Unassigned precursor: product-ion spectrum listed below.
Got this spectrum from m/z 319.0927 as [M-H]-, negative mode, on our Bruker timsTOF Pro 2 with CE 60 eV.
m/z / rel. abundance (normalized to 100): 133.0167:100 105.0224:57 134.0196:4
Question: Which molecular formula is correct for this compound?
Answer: C15H16N2O6
Question: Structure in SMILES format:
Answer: COc1cc(C#N)ccc1OCC(=O)N1CCOCC1C(=O)O
Question: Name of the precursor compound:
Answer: 4-[2-(4-cyano-2-methoxyphenoxy)acetyl]morpholine-3-carboxylic acid
